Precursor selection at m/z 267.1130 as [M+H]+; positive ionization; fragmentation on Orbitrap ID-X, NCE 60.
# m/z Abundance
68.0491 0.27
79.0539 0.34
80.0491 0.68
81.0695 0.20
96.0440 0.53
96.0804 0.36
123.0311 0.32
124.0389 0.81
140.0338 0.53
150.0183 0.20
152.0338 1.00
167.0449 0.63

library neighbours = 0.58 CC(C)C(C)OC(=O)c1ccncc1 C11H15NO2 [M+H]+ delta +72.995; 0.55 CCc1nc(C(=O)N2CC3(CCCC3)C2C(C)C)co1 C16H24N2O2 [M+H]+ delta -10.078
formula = C13H15FN2O3
precursor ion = C13H16FN2O3+
fragments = 167.0449 C7H7N2O3+, 152.0338 C7H6NO3+, 124.0389 C6H6NO2+, 123.0311 C6H5NO2+, 96.0804 C6H10N+, 96.0440 C5H6NO+, 80.0491 C5H6N+, 79.0539 C6H7+
smiles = O=C(O)c1cncc(C(=O)NC2CCCCC2F)c1
